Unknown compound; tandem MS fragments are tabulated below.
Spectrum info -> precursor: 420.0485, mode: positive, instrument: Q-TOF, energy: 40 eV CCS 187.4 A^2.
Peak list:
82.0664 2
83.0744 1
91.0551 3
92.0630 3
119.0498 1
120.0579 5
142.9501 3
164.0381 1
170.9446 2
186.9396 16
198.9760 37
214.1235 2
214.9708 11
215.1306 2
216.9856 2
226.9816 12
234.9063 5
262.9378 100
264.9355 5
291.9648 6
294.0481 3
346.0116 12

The [M+H]+ assignment implies a neutral mass of 420.0485 - 1.0073 = 419.0412 Da.
The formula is C16H22BrNO5S (+2.4 ppm, RDBE 6).
Assign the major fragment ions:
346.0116 C13H17BrNO3S+, loss of C3H6O2
291.9648 C9H11BrNO3S+, loss of C7H12O2
262.9378 C8H8BrO3S+, loss of C8H15NO2
234.9063 C6H4BrO3S+, loss of C10H19NO2
198.9760 C8H8BrO+, loss of C8H15NO4S
120.0579 C8H8O+, loss of C8H15BrNO4S
92.0630 C7H8+, loss of C9H15BrNO5S
Result: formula C16H22BrNO5S, SMILES CCOC(=O)C1CCCN(S(=O)(=O)c2ccc(Br)c(OCC)c2)C1
